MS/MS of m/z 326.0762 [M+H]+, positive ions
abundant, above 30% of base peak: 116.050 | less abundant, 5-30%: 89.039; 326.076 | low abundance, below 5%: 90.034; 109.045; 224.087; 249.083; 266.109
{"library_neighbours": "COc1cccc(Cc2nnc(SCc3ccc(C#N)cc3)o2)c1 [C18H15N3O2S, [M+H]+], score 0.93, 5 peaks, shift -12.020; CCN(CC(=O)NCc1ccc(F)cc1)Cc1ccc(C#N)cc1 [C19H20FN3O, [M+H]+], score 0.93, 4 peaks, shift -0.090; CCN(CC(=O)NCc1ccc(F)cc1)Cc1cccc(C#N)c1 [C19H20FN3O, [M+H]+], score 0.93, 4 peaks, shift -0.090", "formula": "C17H12FN3OS", "fragments": "116.050 C8H6N+; 89.039 C7H5+", "rdbe": "13", "smiles": "N#Cc1ccccc1CSc1nnc(Cc2cccc(F)c2)o1", "instrument": "Bruker timsTOF Pro 2", "collision_energy": "20/40/60 eV combined", "ccs": "171.8"}
